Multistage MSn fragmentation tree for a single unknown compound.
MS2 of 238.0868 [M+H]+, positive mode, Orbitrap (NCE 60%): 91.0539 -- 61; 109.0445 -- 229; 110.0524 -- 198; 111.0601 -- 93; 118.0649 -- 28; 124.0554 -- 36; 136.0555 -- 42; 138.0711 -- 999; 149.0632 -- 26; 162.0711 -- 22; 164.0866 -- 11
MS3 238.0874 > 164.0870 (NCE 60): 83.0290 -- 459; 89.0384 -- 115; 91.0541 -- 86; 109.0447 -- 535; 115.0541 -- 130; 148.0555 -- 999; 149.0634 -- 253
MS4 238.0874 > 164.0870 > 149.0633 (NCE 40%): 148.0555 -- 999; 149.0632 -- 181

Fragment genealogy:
C12H13FNO3+ -(C2H2O3)-> C10H11FN+ -(CH3)-> C9H8FN+
FORMULA: C12H12FNO3
SMILES: Cc1ccc(N2CC(C(=O)O)CC2=O)cc1F
